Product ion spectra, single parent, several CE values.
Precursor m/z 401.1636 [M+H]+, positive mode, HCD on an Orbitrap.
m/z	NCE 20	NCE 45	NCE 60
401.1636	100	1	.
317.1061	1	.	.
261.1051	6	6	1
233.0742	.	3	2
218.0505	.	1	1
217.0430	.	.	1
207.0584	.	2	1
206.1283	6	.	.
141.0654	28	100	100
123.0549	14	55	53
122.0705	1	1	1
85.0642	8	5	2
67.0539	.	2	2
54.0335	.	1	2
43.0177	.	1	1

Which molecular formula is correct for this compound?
C20H24N4O3S
Suggested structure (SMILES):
COc1ccc(C)c2sc(N(CC3CCCO3)C(=O)c3cc(C)n(C)n3)nc12
